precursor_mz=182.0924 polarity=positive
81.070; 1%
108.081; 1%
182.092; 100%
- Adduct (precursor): [M+H]+
- Chemical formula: C8H11N3O2
- Can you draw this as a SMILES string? O=C(O)Cn1nnc2c1CCCC2
- Instrument: Orbitrap ID-X
- Which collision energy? NCE 20
